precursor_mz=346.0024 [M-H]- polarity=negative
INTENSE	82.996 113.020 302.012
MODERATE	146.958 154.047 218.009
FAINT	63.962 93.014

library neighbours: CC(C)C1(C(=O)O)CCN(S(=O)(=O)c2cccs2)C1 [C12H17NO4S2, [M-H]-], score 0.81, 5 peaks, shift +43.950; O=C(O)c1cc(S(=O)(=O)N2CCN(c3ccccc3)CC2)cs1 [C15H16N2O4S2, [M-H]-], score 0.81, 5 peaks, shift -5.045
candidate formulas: C13H11F2NO4S2 (-0.2 ppm), C15H10Cl2F3NO (+1.5 ppm), C13H3F2N5O5 (-1.6 ppm), C13H9ClF3N3OS (-2.9 ppm), C15H7ClFN3O4 (-3.6 ppm); 55 CHNOPSFCl formulas within 5 ppm
formula: C13H11F2NO4S2
neutral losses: CO2 (carbon dioxide) to 302.012
smiles: CC(NS(=O)(=O)c1ccsc1C(=O)O)c1ccc(F)c(F)c1
instrument: Orbitrap ID-X
collision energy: stepped or merged NCE 15/20/60
